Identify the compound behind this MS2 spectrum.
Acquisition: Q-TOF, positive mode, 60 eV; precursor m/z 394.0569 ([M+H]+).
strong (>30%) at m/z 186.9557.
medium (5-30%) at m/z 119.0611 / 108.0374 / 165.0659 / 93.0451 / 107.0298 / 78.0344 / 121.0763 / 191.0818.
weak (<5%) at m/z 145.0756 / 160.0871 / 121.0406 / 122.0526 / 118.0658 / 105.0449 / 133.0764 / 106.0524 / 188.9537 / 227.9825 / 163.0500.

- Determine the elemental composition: C17H17BrFN3O2
- Unsaturation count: 10
- Propose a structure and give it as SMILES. c1c(Br)ccc(F)c1CN1CCN(c2cccc(C(=O)O)n2)CC1
